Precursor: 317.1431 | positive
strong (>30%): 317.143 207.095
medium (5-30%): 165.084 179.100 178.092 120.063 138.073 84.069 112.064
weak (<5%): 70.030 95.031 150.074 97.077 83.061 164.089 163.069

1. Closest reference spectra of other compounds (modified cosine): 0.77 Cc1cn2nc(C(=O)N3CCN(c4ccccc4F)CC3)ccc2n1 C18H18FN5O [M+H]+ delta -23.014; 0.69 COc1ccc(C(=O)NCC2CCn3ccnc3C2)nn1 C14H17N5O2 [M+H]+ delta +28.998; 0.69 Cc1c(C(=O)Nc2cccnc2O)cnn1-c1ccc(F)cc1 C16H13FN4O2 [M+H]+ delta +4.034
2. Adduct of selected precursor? [M+H]+
3. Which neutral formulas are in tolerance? C13H18F2N4O3 (+3.6 ppm), C18H21ClN2O (+5.0 ppm), C8H16F4N8O (-7.9 ppm), C16H25FOS2 (+8.7 ppm), C8H21FN6O4S (+9.2 ppm); 43 CHNOPSFCl formulas within 10 ppm
4. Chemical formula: C13H18F2N4O3
5. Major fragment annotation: 207.095 C8H13F2N2O2+; 179.100 C7H13F2N2O+; 178.092 C7H12F2N2O+; 165.084 C6H11F2N2O+; 138.073 C5H10F2NO+; 120.063 C5H8F2N+; 112.064 C5H8N2O+; 84.069 C4H8N2+
6. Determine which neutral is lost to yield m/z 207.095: C5H6N2O
7. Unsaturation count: 6
8. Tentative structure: O=C(c1nc(C2CC2)no1)N1CCN(CC(F)(F)CO)CC1
9. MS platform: Bruker timsTOF Pro 2
10. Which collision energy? 20/40/60 eV combined
